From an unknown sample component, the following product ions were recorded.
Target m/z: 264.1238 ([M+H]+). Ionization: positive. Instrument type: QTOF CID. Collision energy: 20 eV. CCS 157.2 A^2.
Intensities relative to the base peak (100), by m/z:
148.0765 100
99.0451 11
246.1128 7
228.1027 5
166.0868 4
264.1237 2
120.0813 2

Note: [M+H]+ assumed; M = 264.1238 - 1.0073 = 263.1165 Da.
Candidates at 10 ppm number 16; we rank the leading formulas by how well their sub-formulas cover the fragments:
C14H17NO4 +2.9 ppm, 88%
C8H18N5O3P +6.8 ppm, 88%
C12H14FN5O -6.5 ppm, 79%
C14H18ClN3 -9.1 ppm, 79%
Candidate C14H17NO4 preferred (+2.9 ppm, RDBE 7); candidates such as C8H18N5O3P achieve the same coverage only with more heteroatom kinds.
So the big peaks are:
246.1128 C14H16NO3+, loss of water (H2O)
228.1027 C14H14NO2+, loss of two waters (H4O2)
166.0868 C9H12NO2+, loss of C5H6O2
148.0765 C9H10NO+, loss of C5H8O3
99.0451 C5H7O2+, loss of C9H11NO2
Portions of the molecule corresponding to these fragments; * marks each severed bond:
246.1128 *C(=O)CCc1cccc(NC(=O)C2CCOC2)c1
166.0868 *Nc1cccc(CCC(=O)O)c1
99.0451 *C(=O)C1CCOC1
It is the C14H17NO4 compound drawn as c1ccc(NC(=O)C2CCOC2)cc1CCC(=O)O.
